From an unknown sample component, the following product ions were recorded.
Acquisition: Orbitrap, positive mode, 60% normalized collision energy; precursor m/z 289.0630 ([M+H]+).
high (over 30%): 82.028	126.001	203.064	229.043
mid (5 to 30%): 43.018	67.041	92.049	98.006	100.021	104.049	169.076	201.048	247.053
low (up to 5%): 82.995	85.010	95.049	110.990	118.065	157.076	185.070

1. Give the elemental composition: C14H12N2O3S
2. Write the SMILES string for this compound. CC(=O)N(c1ccccc1)c1nc(C=CC(=O)O)cs1
